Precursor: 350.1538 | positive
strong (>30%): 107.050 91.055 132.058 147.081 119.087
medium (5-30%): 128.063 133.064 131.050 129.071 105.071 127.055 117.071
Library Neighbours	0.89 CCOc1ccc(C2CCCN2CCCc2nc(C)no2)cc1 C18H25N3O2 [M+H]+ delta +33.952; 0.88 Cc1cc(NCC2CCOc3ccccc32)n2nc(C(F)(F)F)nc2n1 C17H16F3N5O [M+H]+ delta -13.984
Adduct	[M+H]+
Formula	C17H23N3O3S
Fragments	147.081 C10H11O+; 132.058 C4H10N3S+; 131.050 C9H7O+; 129.071 C10H9+; 128.063 C10H8+; 119.087 C9H11+; 107.050 C7H7O+; 91.055 C7H7+
Diagnostic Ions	91.055 = benzyl/tropylium
Smiles	CCOc1ccc(C2CCCN2S(=O)(=O)c2c(C)cnn2C)cc1
Instrument	Bruker timsTOF Pro 2
Collision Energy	60 eV
Ccs	176.6
